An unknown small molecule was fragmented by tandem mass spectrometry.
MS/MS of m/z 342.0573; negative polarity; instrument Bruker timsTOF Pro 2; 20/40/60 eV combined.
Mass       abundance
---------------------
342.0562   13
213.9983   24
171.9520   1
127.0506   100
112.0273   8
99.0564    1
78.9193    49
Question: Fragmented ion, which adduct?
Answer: [M-H]-
Question: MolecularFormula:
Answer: C12H18BrN5O2
Question: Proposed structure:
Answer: CNC(=O)C(C)NC(=O)c1nc(NC(C)C)ncc1Br
